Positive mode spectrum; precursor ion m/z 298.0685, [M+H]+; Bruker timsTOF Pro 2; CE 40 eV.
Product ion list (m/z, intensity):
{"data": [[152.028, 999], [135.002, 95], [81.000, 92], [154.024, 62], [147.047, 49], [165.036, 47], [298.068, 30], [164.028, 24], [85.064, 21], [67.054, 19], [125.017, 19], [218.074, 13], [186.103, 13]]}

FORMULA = C12H15N3O2S2
SMILES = CC(Nc1ncnc2ccsc12)C1(S(C)(=O)=O)CC1
